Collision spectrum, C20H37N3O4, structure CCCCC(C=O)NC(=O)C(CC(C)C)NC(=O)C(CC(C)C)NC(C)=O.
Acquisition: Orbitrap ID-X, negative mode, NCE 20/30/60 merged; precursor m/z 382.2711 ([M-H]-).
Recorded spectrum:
30-100% at m/z 382.270,340.259.
5-30% at m/z 227.176,281.186,41.998,129.103,58.030,225.160.
0-5% at m/z 208.134,100.077,82.066,239.176.
